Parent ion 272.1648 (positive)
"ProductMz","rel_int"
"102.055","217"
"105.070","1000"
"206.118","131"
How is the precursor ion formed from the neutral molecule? [M+H]+
Candidate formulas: C8H23FN5O2P (+0.7 ppm), C17H21NO2 (+1.1 ppm), C12H22ClN5 (+4.2 ppm); 8 CHNOPSFCl formulas within 5 ppm
Molecular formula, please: C17H21NO2
Main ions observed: 206.118 C12H16NO2+, 105.070 C8H9+, 102.055 C4H8NO2+
Rings/DBs: 8
Assigned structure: CCOC(=O)C1C2C=CC(C2)N1C(C)c1ccccc1
Instrument: Orbitrap ID-X
Energy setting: 20% (normalized)
